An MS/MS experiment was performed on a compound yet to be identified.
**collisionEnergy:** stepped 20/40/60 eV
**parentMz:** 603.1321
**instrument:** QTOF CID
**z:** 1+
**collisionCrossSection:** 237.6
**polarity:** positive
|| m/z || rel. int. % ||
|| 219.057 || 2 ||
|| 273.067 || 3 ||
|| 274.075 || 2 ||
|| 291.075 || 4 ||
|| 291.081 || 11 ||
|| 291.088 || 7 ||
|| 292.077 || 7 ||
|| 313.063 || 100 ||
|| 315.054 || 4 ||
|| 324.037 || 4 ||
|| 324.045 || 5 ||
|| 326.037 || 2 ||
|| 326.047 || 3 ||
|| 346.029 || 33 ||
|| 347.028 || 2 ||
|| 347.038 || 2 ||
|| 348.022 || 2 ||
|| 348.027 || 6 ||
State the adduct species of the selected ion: [2M+Na]+. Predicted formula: C14H14N2O3S. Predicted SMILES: CCOC(=O)c1sc(NC(=O)c2ccccn2)cc1C.
